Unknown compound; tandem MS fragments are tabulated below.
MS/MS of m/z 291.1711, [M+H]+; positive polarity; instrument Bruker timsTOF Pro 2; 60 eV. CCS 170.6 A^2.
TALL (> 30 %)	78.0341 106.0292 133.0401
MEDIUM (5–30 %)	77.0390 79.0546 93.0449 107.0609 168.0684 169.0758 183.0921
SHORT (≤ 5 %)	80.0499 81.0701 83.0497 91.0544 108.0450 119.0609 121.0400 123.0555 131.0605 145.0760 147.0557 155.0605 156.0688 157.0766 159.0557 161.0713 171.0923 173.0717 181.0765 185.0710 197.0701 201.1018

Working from [M+H]+: M = 291.1711 - 1.0073 = 290.1638 Da.
10 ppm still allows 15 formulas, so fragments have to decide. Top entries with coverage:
C16H22N2O3 +2.7 ppm, 91%
C14H19FN6 -5.9 ppm, 45%
C10H23N6O2P +6.2 ppm, 42%
C9H19FN8O2 +8.0 ppm, 43%
C11H20F2N6O -9.8 ppm, 36%
In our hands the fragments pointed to C16H22N2O3: +2.7 ppm, RDBE 7.
Interpreting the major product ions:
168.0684 C11H8N2+, loss of C5H15O3
133.0401 C7H5N2O+, loss of C9H18O2
107.0609 C6H7N2+, loss of C10H16O3
106.0292 C6H4NO+, loss of C10H19NO2
79.0546 C6H7+, loss of C10H16N2O3
78.0341 C5H4N+, loss of C11H19NO3
77.0390 C6H5+, loss of C10H18N2O3
Pieces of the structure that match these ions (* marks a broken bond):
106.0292 *C(=O)c1cccnc1*
78.0341 *c1cccnc1*
The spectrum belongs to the C16H22N2O3 compound CC(C)OC(=O)c1cccnc1N1CCC2(CCOC2)C1.
